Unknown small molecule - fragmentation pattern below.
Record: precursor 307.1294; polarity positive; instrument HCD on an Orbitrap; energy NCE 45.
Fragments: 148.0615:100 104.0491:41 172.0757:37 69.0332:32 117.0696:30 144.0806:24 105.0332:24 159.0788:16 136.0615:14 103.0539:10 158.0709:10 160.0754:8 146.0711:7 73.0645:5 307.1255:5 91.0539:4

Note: [M+H]+ assumed; M = 307.1294 - 1.0073 = 306.1221 Da.
Accurate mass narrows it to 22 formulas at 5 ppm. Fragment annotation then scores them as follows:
C11H14F4N6 +1.7 ppm, 68%
C15H18N2O5 +1.8 ppm, 60%
C13H20F2N2O2S +2.5 ppm, 40%
C16H14N6O -2.6 ppm, 100%
C8H16ClFN10 -3.5 ppm, 51%
Result: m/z 172.0757 explained (C11H10NO+, C16H14N6O); not explained (C11H14F4N6).
The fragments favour C16H14N6O (-2.6 ppm; RDBE 13).
Main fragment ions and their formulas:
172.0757 C11H10NO+, loss of C5H5N5
160.0754 C10H10NO+, loss of C6H5N5
148.0615 C6H6N5+, loss of C10H9NO
144.0806 C10H10N+, loss of C6H5N5O
136.0615 C5H6N5+, loss of C11H9NO
Candidate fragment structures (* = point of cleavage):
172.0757 *CCc1coc(-c2ccccc2)n1
160.0754 *Cc1coc(-c2ccccc2)n1
148.0615 *CNc1ncnc2[nH]ncc12
136.0615 *Nc1ncnc2[nH]ncc12
Conclusion: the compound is c1ccc(-c2nc(CCNc3ncnc4[nH]ncc34)co2)cc1, formula C16H14N6O.
